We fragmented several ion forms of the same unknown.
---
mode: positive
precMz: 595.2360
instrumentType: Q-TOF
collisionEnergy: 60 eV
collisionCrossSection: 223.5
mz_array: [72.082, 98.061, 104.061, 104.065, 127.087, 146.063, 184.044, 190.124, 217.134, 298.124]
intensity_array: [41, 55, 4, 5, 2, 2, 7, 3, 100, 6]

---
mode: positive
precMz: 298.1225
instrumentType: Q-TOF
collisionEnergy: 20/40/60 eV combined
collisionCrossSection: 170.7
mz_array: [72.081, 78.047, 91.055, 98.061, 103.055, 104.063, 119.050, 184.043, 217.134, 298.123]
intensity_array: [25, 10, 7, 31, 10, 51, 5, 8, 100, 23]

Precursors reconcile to 297.1144 from 595.2360 as [2M+H]+, 297.1152 from 298.1225 as [M+H]+.
Formula	C13H19N3O3S
Fragments	from the [M+H]+ precursor, 217.134 C13H17N2O+; 104.063 C8H8+; 103.055 C8H7+; 98.061 C5H8NO+; 72.081 C4H10N+
Smiles	NS(=O)(=O)Cc1ccc(CNC(=O)N2CCCC2)cc1
